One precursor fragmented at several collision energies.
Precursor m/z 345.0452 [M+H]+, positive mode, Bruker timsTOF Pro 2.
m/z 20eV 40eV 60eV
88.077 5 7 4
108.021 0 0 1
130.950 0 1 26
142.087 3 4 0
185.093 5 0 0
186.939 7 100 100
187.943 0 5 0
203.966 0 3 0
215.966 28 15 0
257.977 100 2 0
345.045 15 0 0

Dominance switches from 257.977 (C9H9BrNO3+) to 186.939 (C6H4BrO2+) across the collision energy range.
Key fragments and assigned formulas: 257.977 C9H9BrNO3+, 215.966 C7H7BrNO2+, 186.939 C6H4BrO2+, 130.950 C4H4Br+
Determine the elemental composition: C13H17BrN2O4
Please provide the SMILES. Cc1cc(Br)oc1C(=O)NCCC(=O)N1CCOCC1
